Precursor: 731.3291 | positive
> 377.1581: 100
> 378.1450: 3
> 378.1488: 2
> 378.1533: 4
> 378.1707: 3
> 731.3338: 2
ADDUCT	[2M+Na]+
NEUTRAL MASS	354.1692
FORMULA	C19H22N4O3
FRAGMENTS	377.1581 C19H22N4NaO3+
INSTRUMENT	Bruker timsTOF Pro 2
COLLISION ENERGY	20 eV
CCS	257.5
